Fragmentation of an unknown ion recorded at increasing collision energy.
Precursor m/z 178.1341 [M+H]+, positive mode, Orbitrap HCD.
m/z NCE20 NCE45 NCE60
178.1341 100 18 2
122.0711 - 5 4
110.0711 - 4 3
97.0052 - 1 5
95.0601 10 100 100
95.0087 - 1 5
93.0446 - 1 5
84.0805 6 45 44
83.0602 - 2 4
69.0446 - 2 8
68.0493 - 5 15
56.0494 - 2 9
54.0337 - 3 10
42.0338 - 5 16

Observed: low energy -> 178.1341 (C10H16N3+) base peak; high energy -> 95.0601 (C5H7N2+) base peak.
{"fragments": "95.0601 C5H7N2+, 84.0805 C5H10N+, 68.0493 C4H6N+, 42.0338 C2H4N+", "formula": "C10H15N3", "class": "Amines", "smiles": "Cc1nccnc1N1CCCCC1", "name": "Modaline"}
